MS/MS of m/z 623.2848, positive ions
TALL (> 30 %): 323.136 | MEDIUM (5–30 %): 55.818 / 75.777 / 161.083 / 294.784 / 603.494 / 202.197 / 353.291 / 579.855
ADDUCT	[2M+Na]+
FORMULA	C17H20N2O3
INSTRUMENT	Bruker timsTOF Pro 2
COLLISION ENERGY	40 eV
CCS	254.4
